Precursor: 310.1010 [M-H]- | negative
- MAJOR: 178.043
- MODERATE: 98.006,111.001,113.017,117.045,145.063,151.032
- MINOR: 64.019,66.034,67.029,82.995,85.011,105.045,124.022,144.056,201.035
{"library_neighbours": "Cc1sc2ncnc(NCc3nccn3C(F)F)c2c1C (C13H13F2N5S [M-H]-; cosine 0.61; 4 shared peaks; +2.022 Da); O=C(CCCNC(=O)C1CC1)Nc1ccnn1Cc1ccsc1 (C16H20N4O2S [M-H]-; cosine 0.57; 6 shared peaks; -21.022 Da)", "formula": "C17H17N3OS", "fragments": "178.043 C8H8N3S-; 151.032 C7H7N2S-", "smiles": "Cc1sc(-c2ccn[nH]2)cc1NC(=O)CCc1ccccc1", "name": "N-[2-METHYL-5-(1H-PYRAZOL-5-YL)THIOPHEN-3-YL]-3-PHENYLPROPANAMIDE", "instrument": "Orbitrap ID-X", "collision_energy": "NCE 60"}
